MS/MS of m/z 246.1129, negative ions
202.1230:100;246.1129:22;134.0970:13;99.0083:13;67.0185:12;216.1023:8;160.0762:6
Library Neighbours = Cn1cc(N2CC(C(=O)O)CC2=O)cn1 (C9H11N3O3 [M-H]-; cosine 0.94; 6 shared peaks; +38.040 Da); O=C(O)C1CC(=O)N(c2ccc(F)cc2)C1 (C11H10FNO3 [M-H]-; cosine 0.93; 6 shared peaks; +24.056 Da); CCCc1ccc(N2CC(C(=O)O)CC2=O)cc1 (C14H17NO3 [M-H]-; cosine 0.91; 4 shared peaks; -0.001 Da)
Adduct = [M-H]-
Neutral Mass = 247.1208
Formula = C14H17NO3
Fragments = 202.1230 C13H16NO-; 134.0970 C9H12N-; 99.0083 C4H3O3-
Smiles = C1C(C(=O)O)CC(=O)N1c1c(C)cc(C)cc1C
Instrument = Orbitrap ID-X
Collision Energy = NCE 30
